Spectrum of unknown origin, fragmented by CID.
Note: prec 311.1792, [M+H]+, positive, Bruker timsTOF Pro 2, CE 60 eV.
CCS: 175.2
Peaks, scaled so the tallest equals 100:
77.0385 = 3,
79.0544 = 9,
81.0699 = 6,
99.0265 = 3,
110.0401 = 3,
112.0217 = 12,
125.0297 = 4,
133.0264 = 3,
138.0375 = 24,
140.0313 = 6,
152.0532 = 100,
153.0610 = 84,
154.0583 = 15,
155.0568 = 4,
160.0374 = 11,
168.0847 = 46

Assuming [M+H]+, what neutral mass results? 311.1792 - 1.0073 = 310.1719 Da.
10 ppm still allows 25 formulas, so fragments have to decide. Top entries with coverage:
C14H20F2N6 +0.6 ppm, 9%
C16H26N2O2S +1.4 ppm, 88%
C9H23FN8OS +6.3 ppm, 49%
C14H25F3N2S +9.2 ppm, 50%
Formula C16H26N2O2S matches the most product ion signal (+1.4 ppm, 5 rings plus double bonds).
Fragment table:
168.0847 C9H14NS+, loss of C7H13NO2
153.0610 C8H11NS+, loss of C8H16NO2
152.0532 C8H10NS+, loss of C8H17NO2
138.0375 C7H8NS+, loss of C9H19NO2
112.0217 C5H6NS+, loss of C11H21NO2
Q: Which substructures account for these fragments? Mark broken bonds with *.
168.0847 *C(C)c1nc(C(C)(C)C)cs1
138.0375 *c1nc(C(C)(C)C)cs1
112.0217 *c1csc(C(*)C)n1
Assigned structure n1c(C(C)(C)C)csc1C(C)NC(=O)CC(C)(O)C1CC1; molecular formula C16H26N2O2S.
